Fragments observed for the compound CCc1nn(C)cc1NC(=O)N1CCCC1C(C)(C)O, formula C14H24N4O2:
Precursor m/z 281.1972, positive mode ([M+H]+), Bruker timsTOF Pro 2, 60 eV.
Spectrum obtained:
{81.0452=25; 82.0529=15; 82.0657=16; 84.0813=31; 95.0608=13; 96.0564=13; 96.0812=83; 97.0403=13; 97.0890=51; 109.0769=16; 112.1129=48; 122.0355=23; 124.0514=100; 136.0518=25; 137.0591=35; 152.0826=78}
Collision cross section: 170.2
